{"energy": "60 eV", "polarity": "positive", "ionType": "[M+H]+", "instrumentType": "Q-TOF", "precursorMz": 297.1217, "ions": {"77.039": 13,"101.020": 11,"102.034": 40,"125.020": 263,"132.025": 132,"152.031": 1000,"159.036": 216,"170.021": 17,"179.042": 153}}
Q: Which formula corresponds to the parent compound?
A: C15H15F3N2O
Q: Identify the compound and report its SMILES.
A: N#Cc1ccc(C(F)(F)F)c(N2CCC3(CCOC3)C2)c1
Q: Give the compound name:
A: 3-{2-oxa-7-azaspiro[4.4]nonan-7-yl}-4-(trifluoromethyl)benzonitrile
